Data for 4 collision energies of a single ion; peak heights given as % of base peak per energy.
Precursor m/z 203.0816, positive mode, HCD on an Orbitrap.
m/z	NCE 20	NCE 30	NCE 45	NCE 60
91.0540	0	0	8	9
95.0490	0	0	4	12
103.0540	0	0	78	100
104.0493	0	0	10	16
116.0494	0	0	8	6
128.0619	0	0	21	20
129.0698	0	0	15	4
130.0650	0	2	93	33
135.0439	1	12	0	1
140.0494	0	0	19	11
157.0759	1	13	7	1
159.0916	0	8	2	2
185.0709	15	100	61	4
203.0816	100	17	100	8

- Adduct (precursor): [M+H]+
- Neutral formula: C11H10N2O2
- Suggested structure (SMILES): Cc1c(-c2ccccc2)n[nH]c1C(=O)O
